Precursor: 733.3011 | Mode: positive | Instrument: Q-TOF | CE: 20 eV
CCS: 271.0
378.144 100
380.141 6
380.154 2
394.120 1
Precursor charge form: [2M+Na]+. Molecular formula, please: C18H26ClNO4. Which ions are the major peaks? 378.144 C18H26ClNNaO4+.
